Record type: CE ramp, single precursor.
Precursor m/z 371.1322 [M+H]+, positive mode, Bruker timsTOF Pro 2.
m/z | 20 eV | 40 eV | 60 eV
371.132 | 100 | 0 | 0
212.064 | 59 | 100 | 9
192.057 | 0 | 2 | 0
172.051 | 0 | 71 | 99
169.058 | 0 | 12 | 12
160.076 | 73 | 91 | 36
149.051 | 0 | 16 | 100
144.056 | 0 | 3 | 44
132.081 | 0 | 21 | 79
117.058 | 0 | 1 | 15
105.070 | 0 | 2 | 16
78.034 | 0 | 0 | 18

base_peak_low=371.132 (C19H17F2N4O2+); base_peak_high=149.051 (C8H6FN2+)
Formula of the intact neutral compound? C19H16F2N4O2
Q: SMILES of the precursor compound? CC(NC(=O)c1c(C(F)F)nc2ccccn12)c1ccc2c(c1)CC(=O)N2
Compound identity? 2-(difluoromethyl)-N-[1-(2-oxo-2,3-dihydro-1H-indol-5-yl)ethyl]imidazo[1,2-a]pyridine-3-carboxamide
